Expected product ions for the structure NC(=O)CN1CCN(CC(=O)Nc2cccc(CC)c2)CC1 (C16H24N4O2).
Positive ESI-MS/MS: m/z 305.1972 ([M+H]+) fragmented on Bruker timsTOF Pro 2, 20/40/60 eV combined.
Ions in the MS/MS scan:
[(97.0766, 137) C5H9N2+, (98.0843, 733) C5H10N2+, (111.0921, 369) C6H11N2+, (156.1139, 976) C7H14N3O+, (260.1765, 215) C15H22N3O+, (305.1980, 999) C16H25N4O2+]
Collision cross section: 180.0
